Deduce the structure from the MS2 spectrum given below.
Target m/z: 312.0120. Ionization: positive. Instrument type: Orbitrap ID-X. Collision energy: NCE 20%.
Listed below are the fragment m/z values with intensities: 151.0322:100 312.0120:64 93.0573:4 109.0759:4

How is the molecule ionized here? [M+H]+. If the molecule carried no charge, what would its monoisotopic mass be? 311.0051. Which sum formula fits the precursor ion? C13H12Cl2N3S+. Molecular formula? C13H11Cl2N3S. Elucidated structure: S=C(NCc1ccncc1)Nc1ccc(Cl)cc1Cl.
